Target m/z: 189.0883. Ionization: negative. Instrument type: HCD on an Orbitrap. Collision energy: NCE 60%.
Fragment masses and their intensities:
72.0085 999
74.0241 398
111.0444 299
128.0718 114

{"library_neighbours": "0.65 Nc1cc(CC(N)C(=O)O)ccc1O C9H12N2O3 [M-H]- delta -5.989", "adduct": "[M-H]-", "formula": "C7H14N2O4", "rdbe": "2", "class": "Carboxylic acids and derivatives", "np_class": "Amino acids and Peptides / Small peptides / Aminoacids", "smiles": "NC(CCCC(N)C(=O)O)C(=O)O", "name": "2,6-Diaminopimelic acid", "main_family": "Streptomycetaceae"}
